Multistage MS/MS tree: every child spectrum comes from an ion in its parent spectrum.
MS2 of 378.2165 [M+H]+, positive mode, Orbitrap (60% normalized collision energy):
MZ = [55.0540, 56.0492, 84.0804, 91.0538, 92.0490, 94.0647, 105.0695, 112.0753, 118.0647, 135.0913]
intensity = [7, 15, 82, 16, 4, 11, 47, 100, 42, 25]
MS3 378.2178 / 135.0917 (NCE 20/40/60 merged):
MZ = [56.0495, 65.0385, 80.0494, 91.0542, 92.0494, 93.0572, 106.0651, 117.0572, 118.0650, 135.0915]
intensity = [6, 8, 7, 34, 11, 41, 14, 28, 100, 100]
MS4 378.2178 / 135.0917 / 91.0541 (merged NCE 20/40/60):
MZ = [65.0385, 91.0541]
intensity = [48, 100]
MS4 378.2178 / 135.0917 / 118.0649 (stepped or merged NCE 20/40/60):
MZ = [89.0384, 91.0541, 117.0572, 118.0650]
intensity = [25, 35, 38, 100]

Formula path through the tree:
C23H28N3O2+, minus C15H17NO2 gives C8H11N2+, minus CH4N2 gives C7H7+
C23H28N3O2+, minus C15H17NO2 gives C8H11N2+, minus H3N gives C8H8N+
Formula	C23H27N3O2
Smiles	O=C(NC1CC1c1cccnc1)C1CCN(C(=O)CCc2ccccc2)CC1
